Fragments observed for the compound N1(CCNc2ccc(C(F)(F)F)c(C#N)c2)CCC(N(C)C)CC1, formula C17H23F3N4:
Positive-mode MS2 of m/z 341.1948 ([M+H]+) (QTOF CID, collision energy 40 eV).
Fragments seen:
- 193.058;100%
- 213.064;50%
- 84.081;31%
- 296.137;22%
- 98.097;22%
- 276.131;6%
- 144.069;5%
- 222.084;4%
- 110.097;4%
- 227.079;4%
- 152.031;4%
- 96.081;4%
CCS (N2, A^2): 173.3
